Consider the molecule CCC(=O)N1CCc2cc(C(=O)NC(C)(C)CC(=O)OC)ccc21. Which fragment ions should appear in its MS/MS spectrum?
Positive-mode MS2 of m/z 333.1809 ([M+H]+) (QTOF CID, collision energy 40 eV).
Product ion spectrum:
146.0610 100
202.0867 20
118.0661 6
Collision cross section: 184.6
